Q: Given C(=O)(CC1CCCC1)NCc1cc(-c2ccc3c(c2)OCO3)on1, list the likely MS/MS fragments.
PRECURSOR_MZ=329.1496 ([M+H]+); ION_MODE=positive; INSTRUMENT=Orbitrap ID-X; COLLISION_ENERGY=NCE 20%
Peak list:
>30%: 219.0764
5-30%: 83.0851; 311.1392; 329.1495
<5%: 111.0799; 177.1018
